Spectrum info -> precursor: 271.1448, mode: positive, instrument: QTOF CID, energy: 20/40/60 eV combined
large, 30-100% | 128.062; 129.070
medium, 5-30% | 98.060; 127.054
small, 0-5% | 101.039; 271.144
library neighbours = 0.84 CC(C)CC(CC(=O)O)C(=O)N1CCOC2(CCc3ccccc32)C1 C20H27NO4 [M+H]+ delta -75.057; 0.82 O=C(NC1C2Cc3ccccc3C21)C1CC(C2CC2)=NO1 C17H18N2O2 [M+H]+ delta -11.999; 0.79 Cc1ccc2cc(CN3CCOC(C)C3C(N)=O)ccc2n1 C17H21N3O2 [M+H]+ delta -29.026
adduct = [M+H-H2O]+
formula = C16H20N2O3
rdbe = 8
smiles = CN1C(=O)CCC1C(=O)NCC1(O)Cc2ccccc2C1
